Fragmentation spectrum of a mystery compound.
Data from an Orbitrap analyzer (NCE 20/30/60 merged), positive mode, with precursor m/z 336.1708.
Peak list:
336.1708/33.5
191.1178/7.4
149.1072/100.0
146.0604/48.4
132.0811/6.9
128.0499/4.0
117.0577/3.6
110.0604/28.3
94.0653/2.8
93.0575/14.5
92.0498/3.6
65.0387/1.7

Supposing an [M+H]+ ion, M works out to 336.1708 - 1.0073 = 335.1635 Da.
The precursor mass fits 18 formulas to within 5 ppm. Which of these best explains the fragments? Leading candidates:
C20H21N3O2 +0.4 ppm, 100%
C17H22FN3O3 -3.0 ppm, 100%
C15H22ClN7 +3.0 ppm, 84%
Tied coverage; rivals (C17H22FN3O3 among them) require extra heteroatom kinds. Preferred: C20H21N3O2, +0.4 ppm, RDBE 12.
Fragment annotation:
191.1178 C11H15N2O+, loss of C9H7NO
149.1072 C9H13N2+, loss of C11H9NO2
146.0604 C9H8NO+, loss of C11H14N2O
132.0811 C9H10N+, loss of C11H12N2O2
128.0499 C9H6N+, loss of C11H16N2O2
110.0604 C6H8NO+, loss of C14H14N2O
93.0575 C6H7N+, loss of C14H15N2O2
Fragment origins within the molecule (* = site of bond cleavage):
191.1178 *CC(=O)N(Cc1ccccn1)C1CC1
149.1072 *N(Cc1ccccn1)C1CC1
146.0604 *C1CC(=O)Nc2ccccc21
110.0604 *CC(=O)N(C*)C1CC1
Result: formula C20H21N3O2, SMILES O=C1CC(CC(=O)N(Cc2ccccn2)C2CC2)c2ccccc2N1
